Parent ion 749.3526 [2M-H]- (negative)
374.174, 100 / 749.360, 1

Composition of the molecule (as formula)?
C19H25N3O5
Which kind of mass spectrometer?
Bruker timsTOF Pro 2
CE:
20 eV
CCS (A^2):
268.9
